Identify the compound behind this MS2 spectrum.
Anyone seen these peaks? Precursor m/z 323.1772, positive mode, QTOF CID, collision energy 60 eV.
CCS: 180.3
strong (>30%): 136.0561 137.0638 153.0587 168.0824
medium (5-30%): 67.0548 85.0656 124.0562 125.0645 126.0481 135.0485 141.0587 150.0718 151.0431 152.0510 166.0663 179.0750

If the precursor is [M+H]+, then M = 323.1772 - 1.0073 = 322.1699 Da.
10 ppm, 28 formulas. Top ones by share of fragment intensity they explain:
C17H23FN2O3 +2.0 ppm, 91%
C11H24FN6O2P +5.2 ppm, 80%
C10H20F2N8O2 +6.8 ppm, 73%
C12H26N4O4S +7.6 ppm, 87%
Final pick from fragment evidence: C17H23FN2O3, at +2.0 ppm, RDBE 7.
Going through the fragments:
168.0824 C9H11FNO+, loss of C8H13NO2
166.0663 C9H9FNO+, loss of C8H15NO2
153.0587 C8H8FNO+, loss of C9H16NO2
152.0510 C8H7FNO+, loss of C9H17NO2
137.0638 C8H8FN+, loss of C9H16NO3
136.0561 C8H7FN+, loss of C9H17NO3
135.0485 C8H6FN+, loss of C9H18NO3
Assigned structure COc1cc(N2CCN(C(=O)C3CCCOC3)CC2)ccc1F; molecular formula C17H23FN2O3.
